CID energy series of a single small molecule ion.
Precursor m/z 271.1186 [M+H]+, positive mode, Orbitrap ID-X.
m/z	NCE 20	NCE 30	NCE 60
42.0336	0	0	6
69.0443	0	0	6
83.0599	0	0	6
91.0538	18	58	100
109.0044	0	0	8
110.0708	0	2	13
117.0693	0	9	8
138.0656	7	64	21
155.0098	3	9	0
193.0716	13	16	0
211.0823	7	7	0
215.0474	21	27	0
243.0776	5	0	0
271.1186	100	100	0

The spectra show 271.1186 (C14H15N4O2+) as the strongest signal at low energy, with 91.0538 (C7H7+) taking its place at high energy.
1. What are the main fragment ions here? 193.0716 C8H9N4O2+; 91.0538 C7H7+
2. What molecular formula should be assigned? C14H14N4O2
3. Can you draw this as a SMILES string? Cn1cnc2c1c(=O)n(Cc1ccccc1)c(=O)n2C
4. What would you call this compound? 1-Benzyltheobromine
